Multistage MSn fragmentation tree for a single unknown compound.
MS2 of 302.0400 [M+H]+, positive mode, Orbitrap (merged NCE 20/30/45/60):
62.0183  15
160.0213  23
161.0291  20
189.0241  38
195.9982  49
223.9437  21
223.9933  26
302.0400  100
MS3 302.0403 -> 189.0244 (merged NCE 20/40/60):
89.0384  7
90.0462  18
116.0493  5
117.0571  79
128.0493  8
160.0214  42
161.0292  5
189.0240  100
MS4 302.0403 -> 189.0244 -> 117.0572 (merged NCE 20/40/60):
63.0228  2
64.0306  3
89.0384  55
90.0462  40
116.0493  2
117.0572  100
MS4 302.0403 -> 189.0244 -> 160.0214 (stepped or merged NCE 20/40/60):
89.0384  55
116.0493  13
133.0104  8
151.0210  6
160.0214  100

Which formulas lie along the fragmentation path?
C16H13ClNOS+ -(C6H6Cl)-> C10H7NOS+ -(CHO)-> C9H6NS+
formula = C16H12ClNOS
smiles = Cn1c(=O)c(Sc2ccccc2)c(Cl)c2ccccc21
name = 4-chloro-1-methyl-3-(phenylsulfanyl)-2(1H)-quinolinone
